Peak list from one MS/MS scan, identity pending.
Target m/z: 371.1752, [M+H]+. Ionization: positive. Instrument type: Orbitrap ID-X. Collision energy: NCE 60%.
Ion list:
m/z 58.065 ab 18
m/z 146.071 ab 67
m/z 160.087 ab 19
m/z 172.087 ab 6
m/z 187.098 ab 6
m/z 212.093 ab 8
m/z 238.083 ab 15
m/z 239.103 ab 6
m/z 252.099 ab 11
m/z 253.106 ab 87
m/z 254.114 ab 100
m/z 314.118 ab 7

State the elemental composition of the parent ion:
C17H23N8S+
Q: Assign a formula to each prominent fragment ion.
254.114 C12H12N7+; 160.087 C9H10N3+; 146.071 C8H8N3+
Which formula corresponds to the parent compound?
C17H22N8S
RDBE:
11
Structural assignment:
n1c(SCC)nn2c(C)c(-c3ccnc(N4CCN(C)CC4)n3)cnc12
